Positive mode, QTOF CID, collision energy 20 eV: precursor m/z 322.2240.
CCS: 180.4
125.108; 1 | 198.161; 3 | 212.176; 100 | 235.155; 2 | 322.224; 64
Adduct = [M+H]+
Formula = C16H27N5O2
Smiles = Cc1cc(O)nc(C(C)N2CCN(CC(=O)NC(C)C)CC2)n1
Name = 2-{4-[1-(4-hydroxy-6-methylpyrimidin-2-yl)ethyl]piperazin-1-yl}-N-(propan-2-yl)acetamide
